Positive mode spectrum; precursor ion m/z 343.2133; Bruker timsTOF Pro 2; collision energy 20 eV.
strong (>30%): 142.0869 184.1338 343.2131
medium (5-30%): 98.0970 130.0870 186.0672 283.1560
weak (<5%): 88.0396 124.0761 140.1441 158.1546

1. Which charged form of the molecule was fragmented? [M+H]+
2. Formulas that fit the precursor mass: C19H26N4O2 (+1.3 ppm), C14H29F3N4S (-1.4 ppm), C12H31FN6S2 (+7.2 ppm), C17H25F3N4 (+8.5 ppm); 34 CHNOPSFCl formulas within 10 ppm
3. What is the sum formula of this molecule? C19H26N4O2
4. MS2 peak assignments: 184.1338 C10H18NO2+, 142.0869 C7H12NO2+, 98.0970 C6H12N+
5. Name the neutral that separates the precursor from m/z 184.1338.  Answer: C9H9N3
6. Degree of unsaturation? 9
7. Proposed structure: CCCOC1CCCN(C(=O)Nc2cnn(-c3ccccc3)c2)CC1
